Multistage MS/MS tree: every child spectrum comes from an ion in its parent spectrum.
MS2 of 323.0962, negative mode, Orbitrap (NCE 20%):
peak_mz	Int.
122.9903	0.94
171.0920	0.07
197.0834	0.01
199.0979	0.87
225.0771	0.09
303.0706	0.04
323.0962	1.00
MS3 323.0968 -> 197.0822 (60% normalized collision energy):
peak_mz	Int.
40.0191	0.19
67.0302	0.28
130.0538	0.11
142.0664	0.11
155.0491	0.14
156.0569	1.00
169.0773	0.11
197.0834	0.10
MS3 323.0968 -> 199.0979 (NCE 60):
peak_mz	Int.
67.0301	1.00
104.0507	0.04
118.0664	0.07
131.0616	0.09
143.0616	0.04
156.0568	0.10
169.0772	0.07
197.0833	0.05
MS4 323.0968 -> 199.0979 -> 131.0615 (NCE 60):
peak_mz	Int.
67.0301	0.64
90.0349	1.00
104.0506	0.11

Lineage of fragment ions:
C17H15N4OS- -(C6H6OS)-> C11H9N4-
C17H15N4OS- -(C6H4OS)-> C11H11N4- -(C3H4N2)-> C8H7N2-
1. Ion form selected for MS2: [M-H]-
2. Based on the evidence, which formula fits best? C17H16N4OS
3. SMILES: CC(=NNC(=O)Cc1cccs1)c1ccc(-n2ccnc2)cc1
4. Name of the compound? N'-{1-[4-(1H-imidazol-1-yl)phenyl]ethylidene}-2-(2-thienyl)acetohydrazide
